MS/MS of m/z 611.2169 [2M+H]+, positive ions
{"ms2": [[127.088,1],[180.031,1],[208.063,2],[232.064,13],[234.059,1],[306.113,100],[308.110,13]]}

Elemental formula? C14H16ClN5O. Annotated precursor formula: C28H33Cl2N10O2+. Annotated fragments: 232.064 C12H11ClN3+. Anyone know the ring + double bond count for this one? 9. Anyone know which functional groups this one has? nitrile, urea, pyridine, piperidine, aryl chloride. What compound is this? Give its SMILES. Cc1c(Cl)cnc(N2CCC3C(C2)NC(=O)N3C)c1C#N. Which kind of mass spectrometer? Bruker timsTOF Pro 2. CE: 20/40/60 eV combined. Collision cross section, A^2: 218.1.
